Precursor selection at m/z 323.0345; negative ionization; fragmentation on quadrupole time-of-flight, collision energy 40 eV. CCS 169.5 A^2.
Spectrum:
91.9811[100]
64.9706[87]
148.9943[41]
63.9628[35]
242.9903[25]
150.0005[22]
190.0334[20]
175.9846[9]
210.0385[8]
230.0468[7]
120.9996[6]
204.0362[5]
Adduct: [M-H]-
Formula: C11H14F2N2O3S2
Smiles: CNS(=O)(=O)c1csc(C(=O)N(CC(F)F)C2CC2)c1
